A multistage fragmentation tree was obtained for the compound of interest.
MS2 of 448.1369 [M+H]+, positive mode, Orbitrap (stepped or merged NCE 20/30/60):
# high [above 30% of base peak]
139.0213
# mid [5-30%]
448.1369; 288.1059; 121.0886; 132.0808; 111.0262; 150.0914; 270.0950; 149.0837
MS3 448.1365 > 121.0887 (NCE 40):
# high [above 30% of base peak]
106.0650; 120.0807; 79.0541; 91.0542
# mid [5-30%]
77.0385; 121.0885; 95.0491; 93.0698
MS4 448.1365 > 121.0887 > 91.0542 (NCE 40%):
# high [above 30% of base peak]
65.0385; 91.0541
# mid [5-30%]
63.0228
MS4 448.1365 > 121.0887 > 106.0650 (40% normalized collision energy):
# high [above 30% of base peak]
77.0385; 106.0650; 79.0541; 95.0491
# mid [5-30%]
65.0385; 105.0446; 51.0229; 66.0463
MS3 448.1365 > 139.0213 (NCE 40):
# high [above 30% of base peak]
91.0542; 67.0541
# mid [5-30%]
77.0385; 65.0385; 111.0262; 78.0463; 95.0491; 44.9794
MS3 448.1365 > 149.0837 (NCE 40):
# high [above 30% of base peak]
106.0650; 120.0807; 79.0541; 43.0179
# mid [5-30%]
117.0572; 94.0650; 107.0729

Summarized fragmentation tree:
C21H26N3O4S2+ -(C14H19N3O3S)-> C7H7OS+
{"formula": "C21H25N3O4S2", "smiles": "Cc1ccc(S(=O)(=O)N(C)c2c(C)ccc(S(=O)(=O)n3nc(C)cc3C)c2C)cc1"}
